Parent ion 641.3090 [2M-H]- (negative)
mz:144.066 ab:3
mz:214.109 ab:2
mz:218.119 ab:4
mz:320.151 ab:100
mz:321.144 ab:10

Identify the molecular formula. C17H23NO5
Which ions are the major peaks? 320.151 C17H22NO5-; 218.119 C13H16NO2-; 144.066 C6H10NO3-
Give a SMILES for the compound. CC(C)(Cc1ccc(O)cc1)C(=O)N1CCOC(C)(C(=O)O)C1
Assigned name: 4-[3-(4-hydroxyphenyl)-2,2-dimethylpropanoyl]-2-methylmorpholine-2-carboxylic acid
Instrument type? Bruker timsTOF Pro 2
Which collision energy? 40 eV
CCS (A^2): 240.5
